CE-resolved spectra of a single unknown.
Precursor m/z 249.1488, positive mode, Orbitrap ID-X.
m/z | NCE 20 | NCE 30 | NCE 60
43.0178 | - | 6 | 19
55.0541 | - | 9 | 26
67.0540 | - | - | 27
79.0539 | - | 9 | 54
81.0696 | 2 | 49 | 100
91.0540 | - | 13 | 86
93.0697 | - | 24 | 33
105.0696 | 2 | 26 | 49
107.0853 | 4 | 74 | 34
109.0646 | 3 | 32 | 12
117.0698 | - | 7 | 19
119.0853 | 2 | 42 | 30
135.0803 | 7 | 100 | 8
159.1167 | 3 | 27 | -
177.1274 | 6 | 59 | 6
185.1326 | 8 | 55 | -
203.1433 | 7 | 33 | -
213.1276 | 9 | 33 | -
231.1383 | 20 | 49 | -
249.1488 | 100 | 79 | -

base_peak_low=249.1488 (C15H21O3+); base_peak_high=81.0696 (C6H9+)
Adduct: [M+H]+
Fragments: 231.1383 C15H19O2+; 213.1276 C15H17O+; 203.1433 C14H19O+; 185.1326 C14H17+; 177.1274 C12H17O+; 159.1167 C12H15+; 135.0803 C9H11O+; 119.0853 C9H11+
Formula: C15H20O3
Class: Prenol lipids / Sesquiterpenoids
Smiles: C=C(C(=O)O)C1CCC(C)C2CC(=O)C(C)=C2C1
Name: Rupestonic acid
Main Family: Asteraceae
